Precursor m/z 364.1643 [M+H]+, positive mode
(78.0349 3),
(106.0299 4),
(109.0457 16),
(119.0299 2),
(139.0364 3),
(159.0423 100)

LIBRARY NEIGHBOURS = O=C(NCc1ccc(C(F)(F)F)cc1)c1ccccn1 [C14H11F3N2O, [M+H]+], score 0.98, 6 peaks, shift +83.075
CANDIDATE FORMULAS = C19H20F3N3O (+3.2 ppm), C12H28F2N3O3PS (+3.6 ppm), C15H27FN3O2PS (+6.8 ppm); 69 CHNOPSFCl formulas within 10 ppm
FORMULA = C19H20F3N3O
PRECURSOR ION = C19H21F3N3O+
SMILES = O=C(NC1CCN(Cc2cccc(C(F)(F)F)c2)CC1)c1cccnc1
INSTRUMENT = Bruker timsTOF Pro 2
COLLISION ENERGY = 60 eV
